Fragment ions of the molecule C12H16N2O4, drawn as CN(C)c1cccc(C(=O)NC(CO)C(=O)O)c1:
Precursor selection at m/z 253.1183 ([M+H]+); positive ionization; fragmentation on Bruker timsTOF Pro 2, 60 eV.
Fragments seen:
mz,intensity
77.0391,42
79.0547,36
104.0499,5
105.0575,4
106.0655,100
121.0882,5
134.0603,20
149.0714,7
CCS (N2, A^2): 168.0
